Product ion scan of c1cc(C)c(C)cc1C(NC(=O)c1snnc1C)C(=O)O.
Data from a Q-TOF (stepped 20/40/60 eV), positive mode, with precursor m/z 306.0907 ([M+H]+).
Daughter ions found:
79.055 (3%)
91.055 (8%)
101.018 (66%)
105.071 (12%)
107.086 (7%)
117.071 (3%)
132.082 (2%)
133.066 (9%)
135.081 (4%)
144.023 (6%)
160.077 (53%)
163.076 (7%)
260.086 (91%)
306.091 (100%)
